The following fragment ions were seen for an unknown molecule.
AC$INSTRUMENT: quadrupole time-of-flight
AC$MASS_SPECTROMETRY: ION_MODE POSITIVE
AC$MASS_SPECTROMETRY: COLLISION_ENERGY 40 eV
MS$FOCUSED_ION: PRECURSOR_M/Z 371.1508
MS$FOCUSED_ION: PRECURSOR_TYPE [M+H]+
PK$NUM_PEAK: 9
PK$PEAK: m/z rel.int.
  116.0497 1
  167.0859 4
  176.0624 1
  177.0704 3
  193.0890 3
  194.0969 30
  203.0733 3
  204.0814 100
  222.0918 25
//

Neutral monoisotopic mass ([M+H]+): 371.1508 - 1.0073 = 370.1435 Da
Q: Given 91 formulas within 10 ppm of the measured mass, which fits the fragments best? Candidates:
C22H18N4O2 +1.5 ppm, 100%
C19H19FN4O3 -1.6 ppm, 100%
C12H16F2N10O2 +2.6 ppm, 100%
Tie-break: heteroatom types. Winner C22H18N4O2 (+1.5 ppm, RDBE 16); runner-up C19H19FN4O3 needs more element kinds.
Product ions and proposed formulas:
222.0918 C15H12NO+, loss of C7H7N3O
204.0814 C15H10N+, loss of C7H9N3O2
203.0733 C15H9N+, loss of C7H10N3O2
194.0969 C14H12N+, loss of C8H7N3O2
177.0704 C14H9+, loss of C8H10N4O2
167.0859 C13H11+, loss of C9H8N4O2
Assign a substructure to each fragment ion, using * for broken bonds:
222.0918 *C(=O)N1CC(c2ccccc2)c2ccccc21
194.0969 *N1CC(c2ccccc2)c2ccccc21
177.0704 *CC(c1ccccc1)c1ccccc1*
167.0859 *c1ccccc1C(*)c1ccccc1
Result: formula C22H18N4O2, SMILES O=C(c1cc(Cn2cccn2)on1)N1CC(c2ccccc2)c2ccccc21
